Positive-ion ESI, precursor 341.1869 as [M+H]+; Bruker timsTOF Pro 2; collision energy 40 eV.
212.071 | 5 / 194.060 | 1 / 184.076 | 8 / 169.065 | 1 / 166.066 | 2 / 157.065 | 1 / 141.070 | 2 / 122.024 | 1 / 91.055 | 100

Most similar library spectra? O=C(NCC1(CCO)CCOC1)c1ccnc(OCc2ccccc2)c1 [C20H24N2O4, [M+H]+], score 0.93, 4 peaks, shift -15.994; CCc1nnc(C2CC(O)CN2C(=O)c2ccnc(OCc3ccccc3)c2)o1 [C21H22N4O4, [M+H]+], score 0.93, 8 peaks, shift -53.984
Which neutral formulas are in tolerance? C20H24N2O3 (+2.7 ppm), C18H21FN6 (-4.6 ppm), C15H30F2N2S2 (-6.5 ppm); 42 CHNOPSFCl formulas within 10 ppm
Elemental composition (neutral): C20H24N2O3
Note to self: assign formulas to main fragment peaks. 212.071 C13H10NO2+, 184.076 C12H10NO+, 91.055 C7H7+
Structure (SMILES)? CN(CC1CCCOC1)C(=O)c1ccnc(OCc2ccccc2)c1
